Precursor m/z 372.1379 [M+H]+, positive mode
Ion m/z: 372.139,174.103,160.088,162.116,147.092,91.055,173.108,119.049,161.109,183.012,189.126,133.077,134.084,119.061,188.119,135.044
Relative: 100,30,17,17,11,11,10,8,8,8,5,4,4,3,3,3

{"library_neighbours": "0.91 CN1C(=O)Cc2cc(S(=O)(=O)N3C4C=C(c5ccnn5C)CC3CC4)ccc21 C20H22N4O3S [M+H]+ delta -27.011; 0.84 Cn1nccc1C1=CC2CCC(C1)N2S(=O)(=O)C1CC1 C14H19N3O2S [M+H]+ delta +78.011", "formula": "C19H21N3O3S", "diagnostic_ions": "91.055 = benzyl/tropylium", "smiles": "Cn1nccc1C1=CC2CCC(C1)N2S(=O)(=O)c1cccc2c1OCC2", "instrument": "Bruker timsTOF Pro 2", "collision_energy": "stepped 20/40/60 eV", "ccs": "187.7"}
